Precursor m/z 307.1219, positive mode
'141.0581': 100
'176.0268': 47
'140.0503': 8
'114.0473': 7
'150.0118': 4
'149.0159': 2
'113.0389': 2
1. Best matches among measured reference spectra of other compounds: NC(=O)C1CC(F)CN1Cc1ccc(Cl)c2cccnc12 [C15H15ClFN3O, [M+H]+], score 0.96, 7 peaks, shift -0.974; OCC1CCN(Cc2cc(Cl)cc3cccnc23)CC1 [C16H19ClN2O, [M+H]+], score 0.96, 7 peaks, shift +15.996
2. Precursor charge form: [M+H]+
3. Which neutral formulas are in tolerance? C8H17F3N4O5 (-1.6 ppm), C11H16F2N4O4 (+2.2 ppm), C9H18F4N4OS (+2.9 ppm), C16H19ClN2O2 (+3.7 ppm); 44 CHNOPSFCl formulas within 10 ppm
4. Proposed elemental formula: C16H19ClN2O2
5. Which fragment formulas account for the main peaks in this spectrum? 176.0268 C10H7ClN+; 141.0581 C10H7N+; 140.0503 C10H6N+
6. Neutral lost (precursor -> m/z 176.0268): C6H13NO2
7. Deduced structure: COC1CC(CO)N(Cc2ccc(Cl)c3cccnc23)C1
8. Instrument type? Bruker timsTOF Pro 2
9. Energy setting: 60 eV
